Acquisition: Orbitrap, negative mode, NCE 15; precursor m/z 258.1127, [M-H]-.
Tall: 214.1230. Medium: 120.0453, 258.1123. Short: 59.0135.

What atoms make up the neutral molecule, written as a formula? C15H17NO3
Resolved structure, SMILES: O=Cc1ccc(NC(C=CC=CC)CC(=O)O)cc1
